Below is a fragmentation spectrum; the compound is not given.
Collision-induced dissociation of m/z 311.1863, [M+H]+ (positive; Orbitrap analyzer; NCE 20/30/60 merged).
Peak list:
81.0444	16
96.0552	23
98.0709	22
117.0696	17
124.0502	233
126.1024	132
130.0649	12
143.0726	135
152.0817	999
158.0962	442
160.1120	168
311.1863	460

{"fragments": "160.1120 C11H14N+; 158.0962 C11H12N+; 152.0817 C7H10N3O+; 143.0726 C10H9N+; 126.1024 C6H12N3+; 124.0502 C5H6N3O+", "formula": "C18H22N4O", "smiles": "CCc1cc(NC(=O)C(C)c2cn(C)c3ccccc23)n(C)n1", "name": "N-(3-ethyl-1-methyl-1H-pyrazol-5-yl)-2-(1-methyl-1H-indol-3-yl)propanamide"}
